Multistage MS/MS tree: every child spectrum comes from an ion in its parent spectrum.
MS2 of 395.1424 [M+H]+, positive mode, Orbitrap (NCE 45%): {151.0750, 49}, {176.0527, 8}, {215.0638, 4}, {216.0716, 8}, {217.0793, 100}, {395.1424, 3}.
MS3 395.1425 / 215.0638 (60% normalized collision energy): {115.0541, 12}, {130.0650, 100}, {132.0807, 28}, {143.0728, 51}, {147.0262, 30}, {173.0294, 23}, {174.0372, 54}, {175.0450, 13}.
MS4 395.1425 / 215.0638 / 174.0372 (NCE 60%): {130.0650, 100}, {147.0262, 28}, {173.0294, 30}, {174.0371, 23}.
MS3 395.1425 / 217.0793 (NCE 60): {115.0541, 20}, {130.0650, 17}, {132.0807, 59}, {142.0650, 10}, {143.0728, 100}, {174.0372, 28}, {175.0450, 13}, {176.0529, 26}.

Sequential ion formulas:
C22H23N2O3S+, minus C10H12O3 gives C12H11N2S+, minus C2H3N gives C10H8NS+
C22H23N2O3S+, minus C10H10O3 gives C12H13N2S+
Formula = C22H22N2O3S
Smiles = c1sc(C)nc1-c1ccc2c(c1)CCN2C(=O)Cc1cc(OC)cc(OC)c1
Name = 2-(3,5-DIMETHOXYPHENYL)-1-[5-(2-METHYL-1,3-THIAZOL-4-YL)-2,3-DIHYDRO-1H-INDOL-1-YL]ETHAN-1-ONE
